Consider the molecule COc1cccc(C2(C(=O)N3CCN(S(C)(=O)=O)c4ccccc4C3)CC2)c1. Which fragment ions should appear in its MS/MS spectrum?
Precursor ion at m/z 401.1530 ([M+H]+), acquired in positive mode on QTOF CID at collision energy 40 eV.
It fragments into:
# +++, over 30%
147.0810 [C10H11O+]
# ++, 5 to 30%
91.0545 [C7H7+] / 115.0547 [C9H7+] / 117.0703 [C9H9+] / 119.0859 [C9H11+] / 132.0574 [C9H8O+]
# +, up to 5%
107.0496 [C7H7O+]
CCS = 188.5
